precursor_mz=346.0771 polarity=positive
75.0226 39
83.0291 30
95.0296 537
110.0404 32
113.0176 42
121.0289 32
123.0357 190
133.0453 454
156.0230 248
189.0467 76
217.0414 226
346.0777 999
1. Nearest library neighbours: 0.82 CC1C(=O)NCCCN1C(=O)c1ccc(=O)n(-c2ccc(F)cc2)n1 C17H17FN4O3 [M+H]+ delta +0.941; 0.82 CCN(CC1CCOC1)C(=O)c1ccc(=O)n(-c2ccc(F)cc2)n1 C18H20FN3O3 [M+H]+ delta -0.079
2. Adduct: [M+H]+
3. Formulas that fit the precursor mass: C15H12FN5O2S (+0.7 ppm), C10H7F4N9O (-3.3 ppm), C8H16ClF4N3O5 (-4.7 ppm), C11H14F3NO8 (+7.7 ppm); 92 CHNOPSFCl formulas within 10 ppm
4. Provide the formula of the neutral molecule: C15H12FN5O2S
5. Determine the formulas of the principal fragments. 217.0414 C11H6FN2O2+, 189.0467 C10H6FN2O+, 156.0230 C5H6N3OS+, 95.0296 C6H4F+, 75.0226 C6H3+
6. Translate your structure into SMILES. c1cc(=O)n(-c2ccc(F)cc2)nc1C(=O)Nc1nnc(CC)s1
7. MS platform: Bruker timsTOF Pro 2
8. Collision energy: 20/40/60 eV combined
9. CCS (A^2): 183.4
